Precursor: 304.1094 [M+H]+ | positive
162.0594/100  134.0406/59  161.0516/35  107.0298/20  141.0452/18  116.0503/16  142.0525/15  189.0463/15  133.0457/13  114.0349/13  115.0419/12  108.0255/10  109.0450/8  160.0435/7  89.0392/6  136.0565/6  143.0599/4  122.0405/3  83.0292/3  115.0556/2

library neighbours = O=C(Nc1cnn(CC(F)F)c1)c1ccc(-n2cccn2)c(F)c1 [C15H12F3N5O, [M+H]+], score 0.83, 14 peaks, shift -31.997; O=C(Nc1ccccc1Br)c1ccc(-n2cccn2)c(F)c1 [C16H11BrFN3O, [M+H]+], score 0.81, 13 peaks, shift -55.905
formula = C15H14FN3O3
precursor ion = C15H15FN3O3+
diagnostic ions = 109.0450 = fluorobenzyl
groups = carboxylic acid; amide; benzene ring; pyrazole; aryl fluoride
smiles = O=C(NC1(C(=O)O)CCC1)c1ccc(-n2cccn2)c(F)c1
name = 1-[3-fluoro-4-(1H-pyrazol-1-yl)benzamido]cyclobutane-1-carboxylic acid
instrument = Bruker timsTOF Pro 2
collision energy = 60 eV
ccs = 175.9
